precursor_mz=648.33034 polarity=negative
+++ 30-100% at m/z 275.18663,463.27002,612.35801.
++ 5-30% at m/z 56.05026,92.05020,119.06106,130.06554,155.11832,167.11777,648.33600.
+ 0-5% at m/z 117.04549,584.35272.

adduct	[M+Cl]-
formula	C36H47N5O4
smiles	CC(C)(C)NC(=O)C1CN(Cc2cccnc2)CCN1CC(O)CC(Cc1ccccc1)C(=O)NC1c2ccccc2CC1O
name	indinavir
instrument	Orbitrap ID-X, MSn scans merged into one pseudo-MS2
collision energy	NCE 20/30/40/60 merged
